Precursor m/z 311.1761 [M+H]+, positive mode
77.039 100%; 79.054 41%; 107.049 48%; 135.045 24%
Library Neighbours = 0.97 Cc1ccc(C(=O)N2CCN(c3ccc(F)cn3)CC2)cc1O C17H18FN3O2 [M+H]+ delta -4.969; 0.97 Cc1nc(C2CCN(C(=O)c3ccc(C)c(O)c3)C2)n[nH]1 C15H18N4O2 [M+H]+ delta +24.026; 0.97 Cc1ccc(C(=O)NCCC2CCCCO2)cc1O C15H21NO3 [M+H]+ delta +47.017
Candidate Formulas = C16H23FN2O3 (-1.4 ppm), C19H22N2O2 (+2.2 ppm), C16H26ClF3 (+4.2 ppm); 25 CHNOPSFCl formulas within 10 ppm
Formula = C19H22N2O2
Smiles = Cc1cccc(N2CCN(C(=O)c3ccc(C)c(O)c3)CC2)c1
Instrument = Bruker timsTOF Pro 2
Collision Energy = 60 eV
Ccs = 183.2
